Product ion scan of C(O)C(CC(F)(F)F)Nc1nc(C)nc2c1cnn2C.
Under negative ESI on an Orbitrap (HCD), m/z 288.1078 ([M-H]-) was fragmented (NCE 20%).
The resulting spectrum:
-----
moz 162.0788 | y 100 | ann C7H8N5-
moz 268.1019 | y 14 | ann C11H12F2N5O-
moz 228.0895 | y 11 | ann C11H10N5O-
moz 218.0852 | y 10 | ann C10H9FN5-
moz 248.0957 | y 8 | ann C11H11FN5O-
moz 288.1083 | y 6 | ann C11H13F3N5O-
moz 198.0789 | y 3
-----
